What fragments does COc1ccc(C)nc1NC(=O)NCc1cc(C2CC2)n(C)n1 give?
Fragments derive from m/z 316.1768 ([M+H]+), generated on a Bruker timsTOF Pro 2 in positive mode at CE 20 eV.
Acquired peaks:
(135.092 65)(C8H11N2+) (139.087 4)(C7H11N2O+) (152.119 27)(C8H14N3+) (165.066 100)(C8H9N2O2+) (316.177 2)(C16H22N5O2+)
